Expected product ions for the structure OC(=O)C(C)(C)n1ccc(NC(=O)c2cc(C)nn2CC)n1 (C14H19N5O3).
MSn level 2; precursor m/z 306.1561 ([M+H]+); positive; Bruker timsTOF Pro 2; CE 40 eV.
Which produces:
	[83.0616]=25 C4H7N2+
	[109.0406]=100 C5H5N2O+
	[110.0369]=33 C4H4N3O+
	[111.0927]=80 C6H11N2+
	[137.0719]=58 C7H9N2O+
	[174.0786]=56 C8H8N5+
	[202.1098]=53 C10H12N5+
	[242.1411]=31 C13H16N5+
